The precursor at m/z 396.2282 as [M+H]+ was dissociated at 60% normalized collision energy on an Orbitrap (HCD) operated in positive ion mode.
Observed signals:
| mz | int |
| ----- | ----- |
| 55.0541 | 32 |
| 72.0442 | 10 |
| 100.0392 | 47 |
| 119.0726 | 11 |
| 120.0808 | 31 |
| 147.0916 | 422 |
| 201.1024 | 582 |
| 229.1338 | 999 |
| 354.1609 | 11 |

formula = C23H29N3O3
smiles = O=C(NC1CCCC1)C1CC(=O)N(c2ccc3c(c2)CCN3C(=O)C2CCC2)C1
